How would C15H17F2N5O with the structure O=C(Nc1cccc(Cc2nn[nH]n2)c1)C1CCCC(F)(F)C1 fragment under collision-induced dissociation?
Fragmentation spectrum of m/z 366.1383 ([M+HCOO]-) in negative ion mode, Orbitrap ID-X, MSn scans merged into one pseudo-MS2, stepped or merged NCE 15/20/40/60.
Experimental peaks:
42.0095 | 17.5; 118.0662 | 28.0 C8H8N-; 131.0613 | 12.6;
146.0484 | 3.8; 146.0723 | 10.1; 157.0405 | 5.1;
222.0923 | 2.2; 245.1094 | 2.1; 257.1095 | 15.8;
277.1156 | 2.0; 300.1265 | 3.3 C15H15FN5O-; 320.1329 | 100.0 C15H16F2N5O-
